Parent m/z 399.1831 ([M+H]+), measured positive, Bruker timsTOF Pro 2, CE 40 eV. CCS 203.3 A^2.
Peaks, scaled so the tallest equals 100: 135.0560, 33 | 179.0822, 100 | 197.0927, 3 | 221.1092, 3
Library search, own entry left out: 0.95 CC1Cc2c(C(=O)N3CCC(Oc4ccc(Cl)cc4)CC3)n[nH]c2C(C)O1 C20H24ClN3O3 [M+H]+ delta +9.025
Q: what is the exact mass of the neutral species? 398.1754
Formula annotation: C21H23FN4O3
Top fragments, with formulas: 221.1092 C12H14FN2O+
Enter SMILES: c1cc(OC2CCN(C(=O)c3n[nH]c4c3CC(C)OC4C)CC2)c(F)cc1C#N
